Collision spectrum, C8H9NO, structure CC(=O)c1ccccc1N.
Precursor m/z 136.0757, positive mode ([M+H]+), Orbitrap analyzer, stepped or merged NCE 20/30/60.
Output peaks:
**TALL [over 30%]** 91.054 [C7H7+],118.065 [C8H8N+],136.076 [C8H10NO+]
**MEDIUM [5 to 30%]** 43.018 [C2H3O+],65.038,94.065 [C6H8N+],117.057 [C8H7N+]
**SHORT [up to 5%]** 95.049
